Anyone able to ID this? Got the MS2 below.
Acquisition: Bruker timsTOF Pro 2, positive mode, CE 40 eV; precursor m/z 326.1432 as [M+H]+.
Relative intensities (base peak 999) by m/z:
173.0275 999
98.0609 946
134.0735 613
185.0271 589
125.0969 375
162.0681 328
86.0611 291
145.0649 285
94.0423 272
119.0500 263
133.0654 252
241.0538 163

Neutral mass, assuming [M+H]+: 326.1432 - 1.0073 = 325.1359 Da.
37 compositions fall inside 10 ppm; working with C16H23NO4S (+3.5 ppm; RDBE 6).
My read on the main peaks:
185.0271 C8H9O3S+, loss of C8H15NO
173.0275 C7H9O3S+, loss of C9H15NO
162.0681 C10H10O2+, loss of C6H14NO2S
134.0735 C9H10O+, loss of C7H14NO3S
125.0969 C8H13O+, loss of C8H11NO3S
98.0609 C5H8NO+, loss of C11H16O3S
86.0611 C4H8NO+, loss of C12H16O3S
For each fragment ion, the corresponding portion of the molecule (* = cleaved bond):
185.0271 *COc1ccc(S(C)(=O)=O)cc1
173.0275 *Oc1ccc(S(C)(=O)=O)cc1
162.0681 *C(=O)CCCOc1ccc(*)cc1
134.0735 *CCCOc1ccc(*)cc1
Formula C16H23NO4S - structure CC1(C)CCN1C(=O)CCCOc1ccc(S(C)(=O)=O)cc1.
